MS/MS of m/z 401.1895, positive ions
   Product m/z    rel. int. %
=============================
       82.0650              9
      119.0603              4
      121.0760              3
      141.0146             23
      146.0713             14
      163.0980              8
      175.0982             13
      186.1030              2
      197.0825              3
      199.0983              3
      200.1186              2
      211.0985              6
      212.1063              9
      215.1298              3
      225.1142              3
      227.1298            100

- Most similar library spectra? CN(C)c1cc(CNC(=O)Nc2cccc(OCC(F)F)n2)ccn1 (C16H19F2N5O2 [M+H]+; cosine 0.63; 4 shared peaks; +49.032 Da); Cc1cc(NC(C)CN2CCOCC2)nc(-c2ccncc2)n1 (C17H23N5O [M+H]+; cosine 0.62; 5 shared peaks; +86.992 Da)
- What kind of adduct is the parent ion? [M+H]+
- Suggest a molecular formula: C20H22F2N6O
- Fragment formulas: 175.0982 C9H11N4+, 163.0980 C8H11N4+, 146.0713 C8H8N3+, 141.0146 C7H3F2O+, 82.0650 C5H8N+
- Chemical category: Benzenoids > Benzene and substituted derivatives > Benzoic acids and derivatives
- Groups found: amide; primary amine; benzene ring; pyrrolidine; pyrimidine; aryl fluoride
- Annotation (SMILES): n1cnc2[nH]cc(CC)c2c1N1CCC(N)(CNC(=O)c2ccc(F)cc2F)C1
- Instrument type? Orbitrap ID-X
- CE: 60% (normalized)
